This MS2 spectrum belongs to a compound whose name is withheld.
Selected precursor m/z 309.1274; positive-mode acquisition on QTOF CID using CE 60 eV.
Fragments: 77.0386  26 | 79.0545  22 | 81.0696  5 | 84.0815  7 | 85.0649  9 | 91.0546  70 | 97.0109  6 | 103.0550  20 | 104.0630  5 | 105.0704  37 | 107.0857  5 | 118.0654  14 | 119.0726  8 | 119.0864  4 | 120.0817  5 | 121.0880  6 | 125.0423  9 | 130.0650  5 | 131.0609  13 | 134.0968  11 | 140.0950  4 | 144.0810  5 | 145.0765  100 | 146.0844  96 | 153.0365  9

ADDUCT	[M+H]+
FRAGMENTS	105.0704 C8H9+, 91.0546 C7H7+, 77.0386 C6H5+
DIAGNOSTIC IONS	77.0386 = phenyl
FORMULA	C15H20N2O3S
GROUPS	benzene ring
SMILES	Cc1ccc(S(=O)(=O)Cc2noc(CC(C)C)n2)cc1C
